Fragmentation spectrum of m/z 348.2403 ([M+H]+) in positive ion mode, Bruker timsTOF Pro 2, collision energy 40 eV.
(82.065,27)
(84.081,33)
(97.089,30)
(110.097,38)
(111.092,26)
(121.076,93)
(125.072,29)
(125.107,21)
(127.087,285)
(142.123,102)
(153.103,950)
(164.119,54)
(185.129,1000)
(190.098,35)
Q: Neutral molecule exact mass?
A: 347.2321
Q: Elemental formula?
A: C18H29N5O2
Q: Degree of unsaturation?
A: 7
Q: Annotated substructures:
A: methoxy, tertiary amine, urea, pyridine, piperazine, pyrrolidine
Q: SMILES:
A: n1ccccc1N1CCN(C(=O)NCC2CCCN2CCOC)CC1
Q: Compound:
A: N-{[1-(2-methoxyethyl)pyrrolidin-2-yl]methyl}-4-(pyridin-2-yl)piperazine-1-carboxamide
